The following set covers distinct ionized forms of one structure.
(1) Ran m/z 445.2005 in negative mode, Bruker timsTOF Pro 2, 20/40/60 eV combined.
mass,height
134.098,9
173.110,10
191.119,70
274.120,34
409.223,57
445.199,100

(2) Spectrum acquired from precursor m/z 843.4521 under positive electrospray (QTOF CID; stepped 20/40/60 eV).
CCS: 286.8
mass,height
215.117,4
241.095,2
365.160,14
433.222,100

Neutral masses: 410.2311 from 445.2005 as [M+Cl]-; 410.2314 from 843.4521 as [2M+Na]+.
Assigned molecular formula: C23H30N4O3
Give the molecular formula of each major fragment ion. from the [M+Cl]- precursor, 409.223 C23H29N4O3-, 274.120 C14H16N3O3-, 191.119 C11H15N2O-, 134.098 C9H12N-
Compound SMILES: Cc1cc(C)c(NC(=O)CNC(=O)NCc2cccnc2OC2CCCC2)c(C)c1
